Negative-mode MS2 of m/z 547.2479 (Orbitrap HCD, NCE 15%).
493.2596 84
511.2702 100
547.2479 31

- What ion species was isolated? [M+Cl]-
- Which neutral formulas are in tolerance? C31H36N4O3 (-0.5 ppm), C30H44Cl2F2 (-0.6 ppm), C30H40O7 (+2.1 ppm), C28H42F2O4S (+2.6 ppm); 91 CHNOPSFCl formulas within 5 ppm
- Neutral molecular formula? C30H40O7
- What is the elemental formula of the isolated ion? C30H40ClO7-
- Where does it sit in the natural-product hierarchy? Terpenoids / Triterpenoids / Lanostane, Tirucallane and Euphane triterpenoids
- What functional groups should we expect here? carboxylic acid; ketone; alcohol; steroid-type tetracycle
- Give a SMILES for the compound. CC(=CC(=O)CC(C)C(=O)O)C1CC(=O)C2(C)C3=C(C(=O)CC12C)C1(C)CCC(=O)C(C)(C)C1CC3O
- What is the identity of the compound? Ganoderenic Acid D
- Organisms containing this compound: Ganoderma lucidum, Ganoderma applanatum, Polyporus lipsiensis
